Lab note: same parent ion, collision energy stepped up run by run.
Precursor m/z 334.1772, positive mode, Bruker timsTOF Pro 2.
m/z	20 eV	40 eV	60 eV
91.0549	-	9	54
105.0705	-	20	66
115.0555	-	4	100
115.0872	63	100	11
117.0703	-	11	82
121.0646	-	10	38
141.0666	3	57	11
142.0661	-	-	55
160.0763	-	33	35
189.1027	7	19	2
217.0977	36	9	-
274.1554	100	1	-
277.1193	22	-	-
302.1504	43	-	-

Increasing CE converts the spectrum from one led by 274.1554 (C15H20N3O2+) to one led by 115.0555 (C9H7+).
ADDUCT: [M+H]+
FORMULA: C17H23N3O4
SMILES: CCN1CN(C(=O)NCC(C)(C(=O)OC)c2ccccc2)CC1=O
